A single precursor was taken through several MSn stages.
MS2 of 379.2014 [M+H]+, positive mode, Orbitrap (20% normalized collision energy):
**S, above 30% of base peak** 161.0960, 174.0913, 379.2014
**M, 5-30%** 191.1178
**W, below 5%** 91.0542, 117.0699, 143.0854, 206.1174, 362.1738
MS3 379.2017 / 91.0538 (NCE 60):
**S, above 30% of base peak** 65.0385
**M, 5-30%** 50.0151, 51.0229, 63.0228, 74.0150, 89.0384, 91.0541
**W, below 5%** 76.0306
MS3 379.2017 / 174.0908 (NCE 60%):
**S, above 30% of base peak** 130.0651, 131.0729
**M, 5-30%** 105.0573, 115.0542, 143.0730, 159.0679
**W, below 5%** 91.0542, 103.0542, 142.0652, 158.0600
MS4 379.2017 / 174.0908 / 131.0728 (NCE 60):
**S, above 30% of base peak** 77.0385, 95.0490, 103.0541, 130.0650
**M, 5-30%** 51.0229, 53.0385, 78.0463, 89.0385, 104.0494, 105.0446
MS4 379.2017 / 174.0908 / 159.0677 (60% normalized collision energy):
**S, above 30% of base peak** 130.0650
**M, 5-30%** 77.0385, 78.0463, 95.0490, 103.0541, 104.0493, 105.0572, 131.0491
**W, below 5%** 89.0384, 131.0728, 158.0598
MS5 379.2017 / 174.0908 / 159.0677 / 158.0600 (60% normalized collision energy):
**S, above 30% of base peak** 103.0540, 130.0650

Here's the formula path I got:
C23H27N2O3+, minus C16H20N2O3 gives C7H7+
C23H27N2O3+, minus C12H15NO2 gives C11H12NO+, minus C2H3O gives C9H9N+
C23H27N2O3+, minus C12H15NO2 gives C11H12NO+, minus CH3 gives C10H9NO+, minus H gives C10H8NO+
Q: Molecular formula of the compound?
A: C23H26N2O3
Q: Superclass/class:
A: Indoles and derivatives / Indoles
Q: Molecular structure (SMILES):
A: COc1ccc2[nH]cc(CCNC(=O)C3(c4ccccc4)CCOCC3)c2c1
